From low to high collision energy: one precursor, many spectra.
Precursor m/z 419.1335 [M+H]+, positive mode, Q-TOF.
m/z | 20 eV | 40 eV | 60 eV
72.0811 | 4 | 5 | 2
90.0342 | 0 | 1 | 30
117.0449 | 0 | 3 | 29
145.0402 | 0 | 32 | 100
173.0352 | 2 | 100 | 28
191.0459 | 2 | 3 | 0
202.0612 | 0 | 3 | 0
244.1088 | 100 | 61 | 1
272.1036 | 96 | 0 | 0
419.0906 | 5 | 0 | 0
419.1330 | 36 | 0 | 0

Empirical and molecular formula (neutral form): C20H17F3N4O3
Assigned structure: CCCN(CC(=O)Nc1ccc(F)c(F)c1F)C(=O)c1n[nH]c(=O)c2ccccc12
